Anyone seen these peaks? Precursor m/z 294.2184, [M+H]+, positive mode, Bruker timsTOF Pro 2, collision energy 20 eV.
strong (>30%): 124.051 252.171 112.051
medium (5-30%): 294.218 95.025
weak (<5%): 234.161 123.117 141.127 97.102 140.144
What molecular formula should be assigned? C16H27N3O2. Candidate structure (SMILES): CC(C)n1nccc1C(=O)NCC1CCOC1C(C)(C)C.
